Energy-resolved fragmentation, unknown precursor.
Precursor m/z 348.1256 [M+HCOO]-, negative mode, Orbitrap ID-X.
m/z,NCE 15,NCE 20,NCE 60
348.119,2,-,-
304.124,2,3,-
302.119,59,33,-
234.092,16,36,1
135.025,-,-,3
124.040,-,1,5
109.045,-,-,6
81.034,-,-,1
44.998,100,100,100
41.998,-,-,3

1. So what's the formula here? C17H18FNO3
2. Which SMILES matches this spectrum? O=C(Cc1ccc(F)cc1)NCC(O)(c1ccco1)C1CC1
